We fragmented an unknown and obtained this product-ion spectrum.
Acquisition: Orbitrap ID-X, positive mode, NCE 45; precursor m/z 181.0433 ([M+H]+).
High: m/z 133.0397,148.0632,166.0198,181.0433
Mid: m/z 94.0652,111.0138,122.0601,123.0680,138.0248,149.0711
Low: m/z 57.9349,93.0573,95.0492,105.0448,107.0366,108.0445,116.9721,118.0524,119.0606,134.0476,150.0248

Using [M+H]+, the arithmetic 181.0433 - 1.0073 gives 180.0360 Da for M.
The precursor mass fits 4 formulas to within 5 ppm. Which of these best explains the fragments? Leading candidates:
C8H8N2OS +1.6 ppm, 99%
C7H10ClFO2 +3.8 ppm, 0%
C5H9FN2O2S -4.7 ppm, 2%
C6H10FO3P +4.8 ppm, 1%
m/z 138.0248 cannot arise from C5H9FN2O2S, but from C8H8N2OS it is readily C6H6N2S+.
Best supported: C8H8N2OS, mass error +1.6 ppm, RDBE 6.
Fragment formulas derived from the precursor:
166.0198 C7H6N2OS+, loss of a methyl radical (CH3)
150.0248 C7H6N2S+, loss of CH3O
138.0248 C6H6N2S+, loss of C2H3O
Fragment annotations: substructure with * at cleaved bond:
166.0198 *Oc1ccc2[nH]c(=S)[nH]c2c1
150.0248 *c1ccc2[nH]c(=S)[nH]c2c1
Into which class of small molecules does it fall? Organoheterocyclic compounds / Benzimidazoles
Confirmed: COc1ccc2[nH]c(=S)[nH]c2c1 (C8H8N2OS).
